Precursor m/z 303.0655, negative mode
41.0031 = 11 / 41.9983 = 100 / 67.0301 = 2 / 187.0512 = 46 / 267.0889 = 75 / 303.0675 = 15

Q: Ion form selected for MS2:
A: [M+Cl]-
Q: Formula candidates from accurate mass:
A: C14H12N4O2 (+0.3 ppm), C10H17FO7 (+1.0 ppm), C11H21FO2S2 (-2.2 ppm), C9H15F3N4S (-3.2 ppm); 10 CHNOPSFCl formulas within 5 ppm
Q: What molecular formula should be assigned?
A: C14H12N4O2
Q: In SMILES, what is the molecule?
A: O=C(NCc1cnc[nH]1)c1cc(-c2ccccc2)no1
Q: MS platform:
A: Orbitrap ID-X, MSn scans merged into one pseudo-MS2
Q: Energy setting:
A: merged NCE 15/20/40/60
